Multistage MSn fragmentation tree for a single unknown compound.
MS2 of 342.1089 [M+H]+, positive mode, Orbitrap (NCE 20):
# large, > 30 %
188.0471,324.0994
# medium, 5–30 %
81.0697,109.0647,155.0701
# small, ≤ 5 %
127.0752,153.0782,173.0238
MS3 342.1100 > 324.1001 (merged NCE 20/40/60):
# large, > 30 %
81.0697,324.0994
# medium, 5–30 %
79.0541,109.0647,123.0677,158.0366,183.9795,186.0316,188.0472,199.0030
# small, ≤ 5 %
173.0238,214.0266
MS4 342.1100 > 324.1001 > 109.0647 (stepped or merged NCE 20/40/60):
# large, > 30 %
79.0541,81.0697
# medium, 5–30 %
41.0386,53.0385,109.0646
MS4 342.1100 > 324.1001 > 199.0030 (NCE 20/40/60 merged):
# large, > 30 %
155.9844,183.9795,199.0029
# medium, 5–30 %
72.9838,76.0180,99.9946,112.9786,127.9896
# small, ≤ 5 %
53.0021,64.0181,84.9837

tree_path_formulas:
C16H21ClNO5+ -(H2O)-> C16H19ClNO4+ -(C9H10ClNO3)-> C7H9O+
formula: C16H20ClNO5
smiles: O(C)c1cc(Cl)c(OC)cc1NC(=O)C1CCCCC1C(=O)O
